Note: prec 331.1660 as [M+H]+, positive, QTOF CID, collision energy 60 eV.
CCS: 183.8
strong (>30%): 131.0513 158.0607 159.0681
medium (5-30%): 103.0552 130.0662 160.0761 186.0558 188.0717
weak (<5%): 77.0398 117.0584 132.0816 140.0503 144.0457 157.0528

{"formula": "C18H22N2O4", "smiles": "Cc1nc2ccc(O)cc2cc1C(=O)NCC1(CCO)CCOC1"}
